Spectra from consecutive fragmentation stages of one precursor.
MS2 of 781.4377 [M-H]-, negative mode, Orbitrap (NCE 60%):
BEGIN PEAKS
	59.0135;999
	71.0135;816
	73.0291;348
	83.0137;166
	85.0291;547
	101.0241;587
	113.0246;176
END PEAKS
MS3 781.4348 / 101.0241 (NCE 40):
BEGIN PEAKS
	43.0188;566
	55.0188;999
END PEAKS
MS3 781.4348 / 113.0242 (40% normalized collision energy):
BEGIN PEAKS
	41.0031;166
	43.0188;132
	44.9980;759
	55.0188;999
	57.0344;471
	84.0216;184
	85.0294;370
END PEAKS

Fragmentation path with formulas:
C41H65O14-, minus C37H60O11 gives C4H5O3-
C41H65O14-, minus C36H60O11 gives C5H5O3-
{"formula": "C41H66O14", "class": "Steroids and steroid derivatives / Steroidal glycosides", "smiles": "CC(=CCCC(C)C1CC(O)C2(C)C3CCC4C(C)(C)C(OC5OCC(O)C(O)C5OC5OC(CO)C(O)C(O)C5O)CCC45CC35CC(O)C12C)C(=O)O"}
